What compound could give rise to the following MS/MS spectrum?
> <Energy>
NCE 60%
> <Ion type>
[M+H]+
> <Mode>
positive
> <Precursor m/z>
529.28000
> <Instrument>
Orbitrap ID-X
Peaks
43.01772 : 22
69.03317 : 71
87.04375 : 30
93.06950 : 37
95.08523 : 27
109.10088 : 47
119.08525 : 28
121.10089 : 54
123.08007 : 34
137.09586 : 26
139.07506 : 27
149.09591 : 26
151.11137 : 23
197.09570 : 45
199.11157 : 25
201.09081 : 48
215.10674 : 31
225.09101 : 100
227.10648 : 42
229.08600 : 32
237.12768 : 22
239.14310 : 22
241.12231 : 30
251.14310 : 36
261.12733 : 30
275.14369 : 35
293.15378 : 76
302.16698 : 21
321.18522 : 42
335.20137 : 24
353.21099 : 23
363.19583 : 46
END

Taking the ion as [M+H]+, the neutral mass is 529.28000 - 1.0073 = 528.2727 Da.
Neutral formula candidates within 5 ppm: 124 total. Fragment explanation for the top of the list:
C26H37ClN8O2 -0.1 ppm, 100%
C25H37N8O3P +0.2 ppm, 100%
C30H40O8 +0.8 ppm, 100%
C31H44O3S2 -0.9 ppm, 100%
Parsimony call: C30H40O8 (+0.8 ppm, RDBE 11) beats C31H44O3S2, which covers the fragments equally but needs more heteroatom kinds.
Peak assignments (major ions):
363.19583 C24H27O3+, loss of C6H14O5
293.15378 C20H21O2+, loss of C10H20O6
225.09101 C15H13O2+, loss of C15H28O6
201.09081 C13H13O2+, loss of C17H28O6
121.10089 C9H13+, loss of C21H28O8
109.10088 C8H13+, loss of C22H28O8
69.03317 C4H5O+, loss of C26H36O7
Putative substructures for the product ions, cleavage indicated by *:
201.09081 *C1=C(*)C2(C)CCC(=O)C(C)(C)C2CC1=O
We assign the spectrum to Deacetyl ganoderic acid F, formula C30H40O8, SMILES CC(CC(=O)CC(C)C1CC(=O)C2(C)C3=C(C(=O)C(O)C12C)C1(C)CCC(=O)C(C)(C)C1CC3=O)C(=O)O.
No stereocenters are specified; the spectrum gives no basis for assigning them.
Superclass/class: Lipids and lipid-like molecules > Steroids and steroid derivatives
